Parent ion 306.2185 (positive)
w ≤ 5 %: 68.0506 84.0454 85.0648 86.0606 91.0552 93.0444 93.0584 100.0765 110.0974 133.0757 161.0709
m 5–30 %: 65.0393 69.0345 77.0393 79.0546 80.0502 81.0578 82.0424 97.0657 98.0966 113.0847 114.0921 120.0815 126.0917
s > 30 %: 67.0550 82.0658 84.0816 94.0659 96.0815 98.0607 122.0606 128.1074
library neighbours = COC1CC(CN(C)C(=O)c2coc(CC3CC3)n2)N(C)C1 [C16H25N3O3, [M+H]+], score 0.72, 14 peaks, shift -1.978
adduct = [M+H]+
formula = C17H27N3O2
smiles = COC1CC(CN2CCCC2)N(Cc2ncc(C3CC3)o2)C1
instrument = Bruker timsTOF Pro 2
collision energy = 60 eV
ccs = 174.7
